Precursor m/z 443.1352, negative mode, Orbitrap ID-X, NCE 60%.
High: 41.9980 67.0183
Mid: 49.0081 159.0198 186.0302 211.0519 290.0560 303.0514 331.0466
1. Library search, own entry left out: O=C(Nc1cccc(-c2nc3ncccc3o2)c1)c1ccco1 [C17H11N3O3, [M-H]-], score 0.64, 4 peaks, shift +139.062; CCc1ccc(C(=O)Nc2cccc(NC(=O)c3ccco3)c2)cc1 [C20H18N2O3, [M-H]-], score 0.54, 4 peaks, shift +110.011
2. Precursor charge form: [M-H]-
3. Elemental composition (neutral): C24H20N4O5
4. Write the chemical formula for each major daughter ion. 331.0466 C17H7N4O4-; 290.0560 C16H8N3O3-; 211.0519 C12H7N2O2-; 186.0302 C9H4N3O2-; 159.0198 C8H3N2O2-; 67.0183 C4H3O-; 49.0081 C4H-; 41.9980 CNO-
5. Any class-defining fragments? 41.9980 = cyanate
6. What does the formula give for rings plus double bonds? 17
7. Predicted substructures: amide, lactam, benzene ring, furan
8. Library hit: N-{3-[3-(3-OXO-4-PROPYL-3,4-DIHYDRO-2H-1,4-BENZOXAZIN-6-YL)-1,2,4-OXADIAZOL-5-YL]PHENYL}FURAN-2-CARBOXAMIDE
9. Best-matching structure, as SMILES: CCCN1C(=O)COc2ccc(-c3noc(-c4cccc(NC(=O)c5ccco5)c4)n3)cc21
